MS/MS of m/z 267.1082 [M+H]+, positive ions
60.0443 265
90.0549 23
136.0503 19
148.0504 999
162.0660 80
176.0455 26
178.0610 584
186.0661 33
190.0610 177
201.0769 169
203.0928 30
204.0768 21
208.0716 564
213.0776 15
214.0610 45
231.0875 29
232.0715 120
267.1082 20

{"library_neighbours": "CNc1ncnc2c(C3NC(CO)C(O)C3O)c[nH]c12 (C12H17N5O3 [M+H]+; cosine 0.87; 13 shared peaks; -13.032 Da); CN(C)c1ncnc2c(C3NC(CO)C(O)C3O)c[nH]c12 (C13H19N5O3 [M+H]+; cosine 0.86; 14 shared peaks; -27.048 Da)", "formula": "C11H14N4O4", "fragments": "232.0715 C11H10N3O3+; 208.0716 C9H10N3O3+; 201.0769 C10H9N4O+; 190.0610 C9H8N3O2+; 178.0610 C8H8N3O2+; 162.0660 C8H8N3O+; 148.0504 C7H6N3O+; 60.0443 C2H6NO+", "name": "Forodesine", "smiles": "O=c1nc[nH]c2c(C3NC(CO)C(O)C3O)c[nH]c12", "instrument": "Orbitrap ID-X", "collision_energy": "NCE 30"}
